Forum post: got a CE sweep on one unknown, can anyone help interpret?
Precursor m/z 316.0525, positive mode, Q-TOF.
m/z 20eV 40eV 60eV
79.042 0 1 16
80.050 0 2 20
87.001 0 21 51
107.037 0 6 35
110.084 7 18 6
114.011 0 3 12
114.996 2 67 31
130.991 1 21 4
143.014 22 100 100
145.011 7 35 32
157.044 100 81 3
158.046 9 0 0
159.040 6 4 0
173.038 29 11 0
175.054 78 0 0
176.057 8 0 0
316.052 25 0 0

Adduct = [M+H]+
Formula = C12H14ClN3O3S
Smiles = CC(C)n1cnc(S(=O)(=O)Nc2c(O)cccc2Cl)c1
